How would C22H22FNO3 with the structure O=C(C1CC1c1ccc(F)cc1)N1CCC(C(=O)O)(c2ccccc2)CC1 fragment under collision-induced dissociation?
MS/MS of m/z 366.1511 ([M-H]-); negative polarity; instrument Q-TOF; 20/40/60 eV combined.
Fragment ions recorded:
#,m/z (Th),relative abundance (%),annotation
1,322.1608,100,C21H21FNO-
2,320.1461,4,C21H19FNO-
3,294.1670,8,C20H21FN-
4,192.0833,7,C11H11FNO-
5,172.0767,3,C11H10NO-
6,161.0405,12,C10H6FO-
7,135.0611,14,C9H8F-
CCS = 209.1
